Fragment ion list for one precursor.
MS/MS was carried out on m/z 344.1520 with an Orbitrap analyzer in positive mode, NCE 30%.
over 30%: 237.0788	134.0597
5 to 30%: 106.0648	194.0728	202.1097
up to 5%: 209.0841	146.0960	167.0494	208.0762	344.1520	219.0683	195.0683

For [M+H]+ the neutral molecule weighs 344.1520 - 1.0073 = 343.1447.
Of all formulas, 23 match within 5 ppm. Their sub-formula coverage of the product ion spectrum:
C18H22N3O2P -0.7 ppm, 100%
C17H18FN5O2 +0.8 ppm, 100%
C19H22ClN3O -1.2 ppm, 100%
Coverage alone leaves C19H22ClN3O and C18H22N3O2P tied. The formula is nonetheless C19H22ClN3O (-1.2 ppm, RDBE 10).
Key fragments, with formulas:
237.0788 C12H14ClN2O+, loss of C7H9N
209.0841 C11H14ClN2+, loss of C8H9NO
194.0728 C11H13ClN+, loss of C8H10N2O
146.0960 C10H12N+, loss of C9H11ClN2O
134.0597 C8H8NO+, loss of C11H15ClN2
106.0648 C7H8N+, loss of C12H15ClN2O
Matched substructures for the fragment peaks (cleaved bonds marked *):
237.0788 *C(=O)N1CCN(c2ccc(C)c(Cl)c2)CC1
209.0841 *N1CCN(c2ccc(C)c(Cl)c2)CC1
194.0728 *CCN(CC*)c1ccc(C)c(Cl)c1
134.0597 *C(=O)N(C)c1ccccc1
Hence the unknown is N(C)(C(=O)N1CCN(c2ccc(C)c(Cl)c2)CC1)c1ccccc1, corresponding to C19H22ClN3O.
